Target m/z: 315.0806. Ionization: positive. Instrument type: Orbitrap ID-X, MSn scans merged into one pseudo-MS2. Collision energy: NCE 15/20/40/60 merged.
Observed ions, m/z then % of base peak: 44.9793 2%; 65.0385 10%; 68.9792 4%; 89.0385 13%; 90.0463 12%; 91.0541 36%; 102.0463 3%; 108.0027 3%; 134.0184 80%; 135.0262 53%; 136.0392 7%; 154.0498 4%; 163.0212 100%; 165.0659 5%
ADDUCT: [M+H]+
FORMULA: C16H14N2O3S
SMILES: Cn1cccc(C(=O)NCc2cc(-c3ccoc3)cs2)c1=O
